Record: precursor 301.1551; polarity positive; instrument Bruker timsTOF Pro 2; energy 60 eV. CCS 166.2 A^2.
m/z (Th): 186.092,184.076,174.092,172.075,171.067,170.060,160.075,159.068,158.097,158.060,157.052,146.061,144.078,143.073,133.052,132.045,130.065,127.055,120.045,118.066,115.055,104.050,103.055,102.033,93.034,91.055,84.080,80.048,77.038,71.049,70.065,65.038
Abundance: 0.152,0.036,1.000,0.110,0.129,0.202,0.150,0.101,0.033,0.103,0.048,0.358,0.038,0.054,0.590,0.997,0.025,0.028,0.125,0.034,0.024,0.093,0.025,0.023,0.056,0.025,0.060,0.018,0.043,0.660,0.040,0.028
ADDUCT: [M+H]+
NEUTRAL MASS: 300.1474
FORMULA: C17H20N2O3
RDBE: 9
SMILES: O=C(C1CCCO1)N1CCCC(c2nc3ccccc3o2)C1
